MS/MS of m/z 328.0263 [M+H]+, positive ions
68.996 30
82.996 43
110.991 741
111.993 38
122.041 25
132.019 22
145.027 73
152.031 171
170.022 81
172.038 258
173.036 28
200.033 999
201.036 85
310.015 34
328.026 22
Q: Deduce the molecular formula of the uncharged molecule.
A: C14H8F3NO3S
Q: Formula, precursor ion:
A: C14H9F3NO3S+
Q: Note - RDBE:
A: 10
Q: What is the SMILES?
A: O=C(OCc1nc2cc(C(F)(F)F)ccc2o1)c1ccsc1
Q: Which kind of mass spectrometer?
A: Bruker timsTOF Pro 2
Q: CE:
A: 20/40/60 eV combined
